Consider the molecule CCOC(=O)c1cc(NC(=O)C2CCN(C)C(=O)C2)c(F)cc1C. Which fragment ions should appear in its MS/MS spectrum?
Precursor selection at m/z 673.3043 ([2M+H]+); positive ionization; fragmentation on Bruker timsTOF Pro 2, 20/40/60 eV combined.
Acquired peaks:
112.076 6 C6H10NO+
140.071 36 C7H10NO2+
271.108 48 C15H15N2O3+
291.115 8 C15H16FN2O3+
337.156 100 C17H22FN2O4+
673.305 2
CCS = 242.8
